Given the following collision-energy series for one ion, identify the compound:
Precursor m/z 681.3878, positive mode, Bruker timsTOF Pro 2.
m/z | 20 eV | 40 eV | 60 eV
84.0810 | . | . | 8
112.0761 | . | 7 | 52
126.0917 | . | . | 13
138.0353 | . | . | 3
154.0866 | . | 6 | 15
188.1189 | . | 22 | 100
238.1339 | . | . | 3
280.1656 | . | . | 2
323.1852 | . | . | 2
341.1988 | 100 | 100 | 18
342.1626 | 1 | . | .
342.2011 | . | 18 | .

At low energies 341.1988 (C19H25N4O2+) dominates the spectrum; 188.1189 (C11H14N3+) does so at high energies.
adduct	[2M+H]+
fragments	341.1988 C19H25N4O2+; 188.1189 C11H14N3+; 154.0866 C8H12NO2+; 126.0917 C7H12NO+; 112.0761 C6H10NO+
formula	C19H24N4O2
smiles	C(=O)(Nc1cc(-c2cc(C)cc(C)c2)n[nH]1)C1CCN(C(C)=O)CC1
name	1-acetyl-N-[3-(3,5-dimethylphenyl)-1H-pyrazol-5-yl]piperidine-4-carboxamide
